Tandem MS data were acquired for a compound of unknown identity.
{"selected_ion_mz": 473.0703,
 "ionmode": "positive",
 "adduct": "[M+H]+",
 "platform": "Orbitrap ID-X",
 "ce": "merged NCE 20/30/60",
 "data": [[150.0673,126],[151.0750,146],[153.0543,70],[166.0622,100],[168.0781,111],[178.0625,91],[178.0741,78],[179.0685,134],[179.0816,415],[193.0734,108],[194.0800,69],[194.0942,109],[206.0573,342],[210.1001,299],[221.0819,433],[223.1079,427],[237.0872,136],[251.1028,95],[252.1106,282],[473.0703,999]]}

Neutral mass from [M+H]+: 473.0703 - 1.0073 = 472.0630 Da.
Elemental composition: C22H21BrN2O5, -0.8 ppm, RDBE 13.
Here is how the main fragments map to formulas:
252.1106 C12H16N2O4+, loss of C10H6BrO
237.0872 C11H13N2O4+, loss of C11H9BrO
223.1079 C11H15N2O3+, loss of C11H7BrO2
210.1001 C10H14N2O3+, loss of C12H8BrO2
193.0734 C10H11NO3+, loss of C12H11BrNO2
179.0816 C9H11N2O2+, loss of C13H11BrO3
168.0781 C9H12O3+, loss of C13H10BrN2O2
151.0750 C9H11O2+, loss of C13H11BrN2O3
150.0673 C9H10O2+, loss of C13H12BrN2O3
The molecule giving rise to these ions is COc1cc(OC)c(OC)cc1C=NNC(=O)COc1ccc2ccccc2c1Br (C22H21BrN2O5).
